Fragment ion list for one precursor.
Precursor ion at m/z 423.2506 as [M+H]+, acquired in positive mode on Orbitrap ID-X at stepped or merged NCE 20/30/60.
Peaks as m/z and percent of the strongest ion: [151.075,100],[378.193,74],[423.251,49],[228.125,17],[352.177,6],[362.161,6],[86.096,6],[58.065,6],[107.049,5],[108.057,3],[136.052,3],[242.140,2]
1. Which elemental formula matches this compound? C23H30N6O2
2. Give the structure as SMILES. c1(Cc2ccc(OC)c(OC)c2)nc2c3c(C)c(C)n(CCCN(C)C)c3ncn2n1
